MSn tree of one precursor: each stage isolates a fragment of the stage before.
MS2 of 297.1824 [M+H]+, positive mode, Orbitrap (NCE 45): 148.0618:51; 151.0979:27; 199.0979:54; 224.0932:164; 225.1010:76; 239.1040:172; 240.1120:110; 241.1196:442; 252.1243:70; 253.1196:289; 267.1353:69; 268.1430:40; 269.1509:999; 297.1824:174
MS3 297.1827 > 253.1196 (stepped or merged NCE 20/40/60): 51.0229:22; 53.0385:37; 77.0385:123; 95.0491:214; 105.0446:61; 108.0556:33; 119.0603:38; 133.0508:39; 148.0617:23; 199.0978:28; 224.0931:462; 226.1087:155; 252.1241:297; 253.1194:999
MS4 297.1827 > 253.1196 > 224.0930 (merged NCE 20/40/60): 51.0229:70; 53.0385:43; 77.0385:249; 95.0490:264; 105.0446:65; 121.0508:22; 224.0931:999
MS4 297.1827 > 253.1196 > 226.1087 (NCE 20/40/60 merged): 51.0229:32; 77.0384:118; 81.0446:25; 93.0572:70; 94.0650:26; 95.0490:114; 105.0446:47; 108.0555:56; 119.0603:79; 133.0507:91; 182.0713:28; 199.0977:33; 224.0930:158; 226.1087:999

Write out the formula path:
C16H21N6+ -(C3H8)-> C13H13N6+ -(CH3N)-> C12H10N5+
C16H21N6+ -(C3H8)-> C13H13N6+ -(CHN)-> C12H12N5+
Candidate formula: C16H20N6. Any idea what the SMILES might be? CCN(CC)c1nc(Nc2ccccc2)c2cnn(C)c2n1.
